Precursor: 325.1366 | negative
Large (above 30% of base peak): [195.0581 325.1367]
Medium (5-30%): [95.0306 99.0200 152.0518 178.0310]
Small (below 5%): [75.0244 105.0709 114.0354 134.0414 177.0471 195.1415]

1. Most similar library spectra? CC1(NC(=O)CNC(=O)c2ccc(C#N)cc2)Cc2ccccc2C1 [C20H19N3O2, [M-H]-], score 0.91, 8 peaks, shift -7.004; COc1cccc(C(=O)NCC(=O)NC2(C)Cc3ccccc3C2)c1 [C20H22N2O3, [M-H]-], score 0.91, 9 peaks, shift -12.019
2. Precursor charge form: [M-H]-
3. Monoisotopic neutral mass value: 326.1431
4. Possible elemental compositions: C19H19FN2O2 (+2.5 ppm), C12H27N2O4PS (+2.9 ppm), C19H22N2OS (-4.3 ppm), C22H18N2O (+6.0 ppm), C16H20F6 (-9.3 ppm); 45 CHNOPSFCl formulas within 10 ppm
5. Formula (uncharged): C19H19FN2O2
6. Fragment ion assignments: 195.0581 C9H8FN2O2-, 178.0310 C9H5FNO2-, 152.0518 C8H7FNO-, 99.0200 C3H3N2O2-, 95.0306 C6H4F-
7. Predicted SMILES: CC1(NC(=O)CNC(=O)c2cccc(F)c2)Cc2ccccc2C1
8. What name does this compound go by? 2-[(3-fluorophenyl)formamido]-N-(2-methyl-2,3-dihydro-1H-inden-2-yl)acetamide
9. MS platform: Bruker timsTOF Pro 2
10. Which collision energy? stepped 20/40/60 eV
11. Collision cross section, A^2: 181.8
